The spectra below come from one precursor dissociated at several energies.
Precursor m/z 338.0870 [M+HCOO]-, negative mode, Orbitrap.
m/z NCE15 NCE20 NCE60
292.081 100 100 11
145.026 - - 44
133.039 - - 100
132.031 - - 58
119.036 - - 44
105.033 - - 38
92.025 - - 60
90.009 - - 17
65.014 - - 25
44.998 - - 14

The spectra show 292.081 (C13H9F3N5-) as the strongest signal at low energy, with 133.039 (C5H3N5-) taking its place at high energy.
{"formula": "C13H10F3N5", "smiles": "FC(F)(F)c1cccc(CNc2ncnc3[nH]ncc23)c1"}
